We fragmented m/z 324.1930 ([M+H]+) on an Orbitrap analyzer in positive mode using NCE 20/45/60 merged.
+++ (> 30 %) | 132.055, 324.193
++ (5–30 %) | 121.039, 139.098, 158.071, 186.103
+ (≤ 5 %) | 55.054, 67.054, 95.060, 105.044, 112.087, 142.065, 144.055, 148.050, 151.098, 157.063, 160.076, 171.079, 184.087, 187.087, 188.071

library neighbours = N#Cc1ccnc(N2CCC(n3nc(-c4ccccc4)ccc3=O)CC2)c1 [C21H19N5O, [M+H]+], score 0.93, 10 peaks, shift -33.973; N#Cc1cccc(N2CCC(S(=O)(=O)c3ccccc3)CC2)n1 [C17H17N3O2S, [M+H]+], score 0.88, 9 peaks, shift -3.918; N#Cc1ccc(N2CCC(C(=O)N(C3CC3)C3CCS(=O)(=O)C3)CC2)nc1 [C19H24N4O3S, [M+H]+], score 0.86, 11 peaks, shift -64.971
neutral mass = 323.1858
formula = C17H21N7
fragments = 186.103 C11H12N3+; 158.071 C9H8N3+; 132.055 C7H6N3+
groups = nitrile; pyridine; piperidine; pyrimidine
name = 2-(4-{[6-(dimethylamino)pyrimidin-4-yl]amino}piperidin-1-yl)pyridine-4-carbonitrile
smiles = CN(C)c1cc(NC2CCN(c3cc(C#N)ccn3)CC2)ncn1
